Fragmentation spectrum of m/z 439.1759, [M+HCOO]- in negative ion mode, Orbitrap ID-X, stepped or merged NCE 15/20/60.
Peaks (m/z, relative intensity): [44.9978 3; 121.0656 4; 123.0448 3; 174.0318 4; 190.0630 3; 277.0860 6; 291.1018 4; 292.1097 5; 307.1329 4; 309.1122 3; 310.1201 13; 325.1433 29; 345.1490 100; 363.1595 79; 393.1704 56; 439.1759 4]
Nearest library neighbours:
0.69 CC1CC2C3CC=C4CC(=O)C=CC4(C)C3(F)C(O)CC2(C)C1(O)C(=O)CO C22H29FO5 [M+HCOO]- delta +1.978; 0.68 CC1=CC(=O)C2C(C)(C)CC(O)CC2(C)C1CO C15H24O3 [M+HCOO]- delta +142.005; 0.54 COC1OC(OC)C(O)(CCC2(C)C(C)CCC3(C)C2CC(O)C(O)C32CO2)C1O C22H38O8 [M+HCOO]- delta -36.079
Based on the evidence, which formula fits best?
C21H27FO6
Suggested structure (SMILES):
CC12C=CC(=O)C=C1CCC1C3CC(O)C(O)(C(=O)CO)C3(C)CC(O)C12F
Compound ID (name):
triamcinolone
